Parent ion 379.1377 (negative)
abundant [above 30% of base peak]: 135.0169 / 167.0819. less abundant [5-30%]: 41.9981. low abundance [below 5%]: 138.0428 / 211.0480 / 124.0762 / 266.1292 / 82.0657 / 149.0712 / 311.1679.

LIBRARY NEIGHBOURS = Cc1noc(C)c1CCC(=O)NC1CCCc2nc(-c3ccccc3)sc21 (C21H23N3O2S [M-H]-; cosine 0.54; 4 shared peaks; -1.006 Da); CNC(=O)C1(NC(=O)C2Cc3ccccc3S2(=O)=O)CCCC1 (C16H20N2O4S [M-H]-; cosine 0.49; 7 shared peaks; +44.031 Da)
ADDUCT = [M-H]-
NEUTRAL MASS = 380.1460
FORMULA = C18H19F3N4O2
SMILES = CNC(=O)C1(NC(=O)c2cccc(-n3nccc3C(F)(F)F)c2)CCCC1
INSTRUMENT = Orbitrap ID-X
COLLISION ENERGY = NCE 45%
